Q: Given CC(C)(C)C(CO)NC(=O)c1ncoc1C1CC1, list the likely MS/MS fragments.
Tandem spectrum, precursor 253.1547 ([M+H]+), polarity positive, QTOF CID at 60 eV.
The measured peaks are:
 Peak m/z     Abund
  108.045       100
   80.050        93
   69.034        30
  136.041        26
   78.034        16
   94.029        12
  107.025         4
   96.008         4
